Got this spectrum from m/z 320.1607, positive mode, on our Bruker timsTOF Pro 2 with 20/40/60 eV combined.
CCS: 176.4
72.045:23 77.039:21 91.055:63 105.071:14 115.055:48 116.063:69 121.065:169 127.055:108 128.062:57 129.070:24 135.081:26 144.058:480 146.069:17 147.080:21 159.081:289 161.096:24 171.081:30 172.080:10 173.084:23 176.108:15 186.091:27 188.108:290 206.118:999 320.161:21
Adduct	[M+H]+
Candidate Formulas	C16H21N3O4 (+0.7 ppm), C14H23F2N3OS (+1.4 ppm), C19H20F3N (-4.3 ppm), C15H26ClNO4 (-5.1 ppm); 31 CHNOPSFCl formulas within 10 ppm
Formula	C16H21N3O4
Precursor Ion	C16H22N3O4+
Fragments	206.118 C12H16NO2+; 188.108 C12H14NO+; 159.081 C11H11O+; 127.055 C10H7+; 121.065 C8H9O+
Diagnostic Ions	91.055 = benzyl/tropylium
Groups	alcohol; methoxy; tertiary amine; benzene ring; pyrrolidine
Smiles	COCc1noc(CN2CC(O)CC2c2cccc(OC)c2)n1
